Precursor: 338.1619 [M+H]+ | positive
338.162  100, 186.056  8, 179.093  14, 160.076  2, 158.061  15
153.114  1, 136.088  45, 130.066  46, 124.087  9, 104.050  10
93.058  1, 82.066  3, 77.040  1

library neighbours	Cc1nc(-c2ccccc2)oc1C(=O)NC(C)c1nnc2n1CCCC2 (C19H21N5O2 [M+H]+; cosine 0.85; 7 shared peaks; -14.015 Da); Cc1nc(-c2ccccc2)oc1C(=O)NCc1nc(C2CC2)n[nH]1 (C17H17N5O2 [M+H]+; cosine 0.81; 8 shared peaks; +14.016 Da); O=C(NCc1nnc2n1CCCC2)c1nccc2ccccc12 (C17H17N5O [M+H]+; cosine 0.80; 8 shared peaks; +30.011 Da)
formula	C18H19N5O2
smiles	C(NC(=O)c1oc(-c2ccccc2)nc1C)c1nnc2n1CCCC2
instrument	Bruker timsTOF Pro 2
collision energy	20/40/60 eV combined
ccs	189.2
